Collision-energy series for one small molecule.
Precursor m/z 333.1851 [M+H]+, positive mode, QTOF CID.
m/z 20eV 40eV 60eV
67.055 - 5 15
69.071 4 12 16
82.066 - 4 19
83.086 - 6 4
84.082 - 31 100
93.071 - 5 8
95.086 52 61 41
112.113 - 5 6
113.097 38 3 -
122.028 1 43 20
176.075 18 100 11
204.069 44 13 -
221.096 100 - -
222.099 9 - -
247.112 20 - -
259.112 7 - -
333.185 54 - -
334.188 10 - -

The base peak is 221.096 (C8H17N2O3S+) when the collision energy is low and 84.082 (C5H10N+) when it is high.
Q: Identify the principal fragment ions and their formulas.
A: 247.112 C10H19N2O3S+, 221.096 C8H17N2O3S+, 204.069 C8H14NO3S+, 176.075 C7H14NO2S+, 122.028 C3H8NO2S+, 113.097 C7H13O+, 95.086 C7H11+, 84.082 C5H10N+
Q: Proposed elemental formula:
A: C15H28N2O4S
Q: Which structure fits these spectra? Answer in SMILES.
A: CCS(=O)(=O)N1CCC(C(=O)NC2CCOC(C)(C)C2)CC1
